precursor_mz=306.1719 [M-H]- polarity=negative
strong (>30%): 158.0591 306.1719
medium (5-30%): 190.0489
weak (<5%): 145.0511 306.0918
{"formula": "C18H21N5", "precursor_ion": "C18H20N5-", "rdbe": "11", "smiles": "Cc1ccc(C(CNc2ncnc3ncccc23)N(C)C)cc1", "instrument": "Orbitrap ID-X", "collision_energy": "30% (normalized)"}
